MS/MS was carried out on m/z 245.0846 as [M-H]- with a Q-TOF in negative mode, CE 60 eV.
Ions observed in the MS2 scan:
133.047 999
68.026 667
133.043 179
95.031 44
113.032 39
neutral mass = 246.0917
precursor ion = C12H10FN4O-
fragments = 133.047 C9H6F-, 95.031 C6H4F-, 68.026 C2H2N3-
formula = C12H11FN4O
rdbe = 9
groups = amide; benzene ring; aryl fluoride
smiles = O=C(NC1CCc2cc(F)ccc21)c1c[nH]nn1
name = N-(5-fluoro-2,3-dihydro-1H-inden-1-yl)-1H-1,2,3-triazole-4-carboxamide
